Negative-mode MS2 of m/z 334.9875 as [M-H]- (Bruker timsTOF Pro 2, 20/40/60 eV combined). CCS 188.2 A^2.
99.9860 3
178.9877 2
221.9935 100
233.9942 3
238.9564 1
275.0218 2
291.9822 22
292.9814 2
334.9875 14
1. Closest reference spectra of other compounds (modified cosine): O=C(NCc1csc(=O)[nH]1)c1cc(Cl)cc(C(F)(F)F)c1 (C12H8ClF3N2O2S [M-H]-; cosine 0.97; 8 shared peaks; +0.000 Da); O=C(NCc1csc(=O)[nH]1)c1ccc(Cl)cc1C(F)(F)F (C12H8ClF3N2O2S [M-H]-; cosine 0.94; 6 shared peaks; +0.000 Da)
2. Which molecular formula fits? C12H8ClF3N2O2S
3. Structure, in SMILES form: s1cc(CNC(=O)c2ccc(Cl)c(C(F)(F)F)c2)[nH]c1=O
